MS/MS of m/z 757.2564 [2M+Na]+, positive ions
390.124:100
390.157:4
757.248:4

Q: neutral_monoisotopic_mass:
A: 367.1332
Q: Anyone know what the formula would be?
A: C20H18FN3O3
Q: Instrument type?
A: Bruker timsTOF Pro 2
Q: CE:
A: 20 eV
Q: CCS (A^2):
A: 282.9
